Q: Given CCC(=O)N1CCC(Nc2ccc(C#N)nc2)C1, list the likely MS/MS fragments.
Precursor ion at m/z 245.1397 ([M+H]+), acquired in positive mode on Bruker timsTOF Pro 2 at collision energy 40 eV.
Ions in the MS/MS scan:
| Ion m/z | RA |
| ----- | ----- |
| 70.0656 | 100 |
| 144.0560 | 54 |
| 120.0560 | 47 |
| 93.0450 | 27 |
| 126.0916 | 25 |
| 146.0712 | 18 |
| 117.0451 | 18 |
| 161.0837 | 18 |
CCS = 162.2
